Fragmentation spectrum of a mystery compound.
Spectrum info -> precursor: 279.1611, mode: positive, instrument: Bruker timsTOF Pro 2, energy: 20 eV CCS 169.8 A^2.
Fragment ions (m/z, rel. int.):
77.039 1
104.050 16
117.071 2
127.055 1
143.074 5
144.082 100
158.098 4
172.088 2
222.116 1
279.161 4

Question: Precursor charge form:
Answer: [M+H]+
Question: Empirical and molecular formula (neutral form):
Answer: C17H18N4
Question: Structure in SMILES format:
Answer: Cc1cccc(NC(C)c2cn(-c3ccccc3)nn2)c1
Question: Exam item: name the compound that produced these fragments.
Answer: 3-methyl-N-[1-(1-phenyl-1H-1,2,3-triazol-4-yl)ethyl]aniline
